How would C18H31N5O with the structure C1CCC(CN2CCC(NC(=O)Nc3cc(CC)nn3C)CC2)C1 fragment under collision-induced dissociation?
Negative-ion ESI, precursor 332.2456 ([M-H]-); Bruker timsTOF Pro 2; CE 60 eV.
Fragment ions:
+++, 30-100% | 109.065, 124.088
++, 5-30% | 94.041, 122.073
CCS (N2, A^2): 202.8
